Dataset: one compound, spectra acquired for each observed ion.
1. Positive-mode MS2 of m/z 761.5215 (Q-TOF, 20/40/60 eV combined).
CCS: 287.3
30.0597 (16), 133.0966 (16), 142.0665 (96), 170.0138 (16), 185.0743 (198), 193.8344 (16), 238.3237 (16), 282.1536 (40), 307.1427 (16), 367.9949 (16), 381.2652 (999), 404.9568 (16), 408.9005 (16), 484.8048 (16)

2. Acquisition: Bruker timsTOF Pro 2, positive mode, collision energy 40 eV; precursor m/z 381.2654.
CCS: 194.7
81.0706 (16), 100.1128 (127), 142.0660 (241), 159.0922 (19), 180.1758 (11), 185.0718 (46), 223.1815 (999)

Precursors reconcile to 380.2571 from 761.5215 as [2M+H]+, 380.2581 from 381.2654 as [M+H]+.
MolecularFormula:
C23H32N4O
Annotate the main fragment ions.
from the [2M+H]+ precursor, 381.2652 C23H33N4O+; 142.0665 C10H8N+
Inferred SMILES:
CC1CCN(C2CCC(NC(=O)NCc3cccc4cccnc34)CC2)CC1
Record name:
3-[4-(4-methylpiperidin-1-yl)cyclohexyl]-1-[(quinolin-8-yl)methyl]urea
